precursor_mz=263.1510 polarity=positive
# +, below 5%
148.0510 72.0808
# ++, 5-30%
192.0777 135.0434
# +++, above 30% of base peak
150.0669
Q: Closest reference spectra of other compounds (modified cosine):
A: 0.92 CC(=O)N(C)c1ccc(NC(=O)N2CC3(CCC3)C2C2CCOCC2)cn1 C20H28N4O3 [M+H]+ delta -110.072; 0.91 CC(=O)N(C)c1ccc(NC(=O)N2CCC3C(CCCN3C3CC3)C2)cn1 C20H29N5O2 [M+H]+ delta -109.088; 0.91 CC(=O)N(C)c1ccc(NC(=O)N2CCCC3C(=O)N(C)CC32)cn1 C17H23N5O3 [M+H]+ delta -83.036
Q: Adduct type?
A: [M+H]+
Q: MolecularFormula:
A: C13H18N4O2
Q: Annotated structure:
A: CC(=O)N(C)c1ccc(NC(=O)N2CCCC2)cn1
Q: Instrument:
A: Bruker timsTOF Pro 2
Q: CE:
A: 40 eV
Q: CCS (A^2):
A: 161.9
